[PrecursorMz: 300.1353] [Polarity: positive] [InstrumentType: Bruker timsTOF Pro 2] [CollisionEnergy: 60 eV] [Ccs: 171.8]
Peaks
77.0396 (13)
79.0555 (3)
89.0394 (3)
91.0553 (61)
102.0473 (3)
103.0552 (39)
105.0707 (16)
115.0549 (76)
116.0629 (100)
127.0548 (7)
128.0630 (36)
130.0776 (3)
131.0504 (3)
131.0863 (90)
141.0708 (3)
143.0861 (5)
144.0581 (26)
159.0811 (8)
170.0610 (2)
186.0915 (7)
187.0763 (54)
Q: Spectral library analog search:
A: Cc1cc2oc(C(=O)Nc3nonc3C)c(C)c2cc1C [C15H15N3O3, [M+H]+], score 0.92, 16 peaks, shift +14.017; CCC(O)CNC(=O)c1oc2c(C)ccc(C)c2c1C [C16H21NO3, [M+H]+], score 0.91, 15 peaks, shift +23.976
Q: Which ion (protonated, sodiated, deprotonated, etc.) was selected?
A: [M+H]+
Q: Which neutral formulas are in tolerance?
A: C13H18FN3O4 (-0.4 ppm), C8H19ClFN7O2 (+2.5 ppm), C16H17N3O3 (+3.5 ppm), C11H23F2N3S2 (-7.1 ppm), C11H17F4N3O2 (+7.8 ppm); 31 CHNOPSFCl formulas within 10 ppm
Q: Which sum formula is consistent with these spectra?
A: C16H17N3O3
Q: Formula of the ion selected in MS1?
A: C16H18N3O3+
Q: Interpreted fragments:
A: 131.0863 C10H11+; 116.0629 C9H8+; 115.0549 C9H7+
Q: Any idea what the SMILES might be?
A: CCc1ccc2oc(C(=O)Nc3nonc3CC)c(C)c2c1
